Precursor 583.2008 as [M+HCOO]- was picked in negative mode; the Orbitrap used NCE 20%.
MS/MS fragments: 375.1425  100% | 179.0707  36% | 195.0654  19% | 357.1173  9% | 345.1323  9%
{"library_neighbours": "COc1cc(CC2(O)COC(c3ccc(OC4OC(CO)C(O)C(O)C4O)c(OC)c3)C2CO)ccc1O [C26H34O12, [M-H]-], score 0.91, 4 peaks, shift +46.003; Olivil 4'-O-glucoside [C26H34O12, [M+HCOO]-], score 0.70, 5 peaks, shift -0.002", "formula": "C26H34O12", "fragments": "375.1425 C20H23O7-, 357.1173 C16H21O9-, 345.1323 C19H21O6-, 195.0654 C10H11O4-, 179.0707 C10H11O3-", "rdbe": "10"}
